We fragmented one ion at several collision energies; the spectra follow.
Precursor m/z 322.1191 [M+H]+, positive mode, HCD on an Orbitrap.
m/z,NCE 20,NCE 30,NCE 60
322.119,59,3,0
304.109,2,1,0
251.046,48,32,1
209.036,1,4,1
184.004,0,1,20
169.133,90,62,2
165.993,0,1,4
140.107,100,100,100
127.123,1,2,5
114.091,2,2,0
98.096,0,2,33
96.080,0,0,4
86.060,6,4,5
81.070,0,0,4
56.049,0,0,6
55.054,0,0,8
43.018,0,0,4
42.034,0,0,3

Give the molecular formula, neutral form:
C13H18F3N3OS
Please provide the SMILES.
CC(=O)N1CCN(Cc2ncc(C(F)(F)F)s2)C(C)(C)C1
